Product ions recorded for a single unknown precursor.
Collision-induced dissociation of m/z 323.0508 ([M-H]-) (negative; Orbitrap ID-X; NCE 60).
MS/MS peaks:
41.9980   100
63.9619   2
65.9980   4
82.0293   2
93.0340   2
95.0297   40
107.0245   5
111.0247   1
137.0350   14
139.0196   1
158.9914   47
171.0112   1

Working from [M-H]-: M = 323.0508 + 1.0073 = 324.0581 Da.
Formula: C14H13FN2O4S, +0.2 ppm, RDBE 9 (one of 49 candidates at 5 ppm).
Fragment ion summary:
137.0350 C6H5N2O2-, loss of C8H7FO2S
107.0245 C5H3N2O-, loss of C9H9FO3S
95.0297 C6H4F-, loss of C8H8N2O4S
65.9980 C3NO-, loss of C11H12FNO3S
41.9980 CNO-, loss of C13H12FNO3S; cyanate
Possible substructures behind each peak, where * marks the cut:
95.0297 *c1ccc(F)cc1
65.9980 *c1cc(*)on1
The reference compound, Cc1cc(C(=O)N2CC(S(=O)(=O)c3ccc(F)cc3)C2)no1, has the formula C14H13FN2O4S.
